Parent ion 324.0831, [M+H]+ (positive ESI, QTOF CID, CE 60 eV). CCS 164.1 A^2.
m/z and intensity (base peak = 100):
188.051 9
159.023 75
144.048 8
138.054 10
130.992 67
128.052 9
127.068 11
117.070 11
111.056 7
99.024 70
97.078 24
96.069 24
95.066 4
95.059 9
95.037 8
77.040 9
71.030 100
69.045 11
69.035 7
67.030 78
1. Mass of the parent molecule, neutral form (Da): 323.0751
2. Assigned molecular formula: C11H15F2N3O4S
3. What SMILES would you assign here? CCn1cc(S(=O)(=O)N2CCC(F)(F)C(C(=O)O)C2)cn1
4. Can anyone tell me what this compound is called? 1-[(1-ethyl-1H-pyrazol-4-yl)sulfonyl]-4,4-difluoropiperidine-3-carboxylic acid
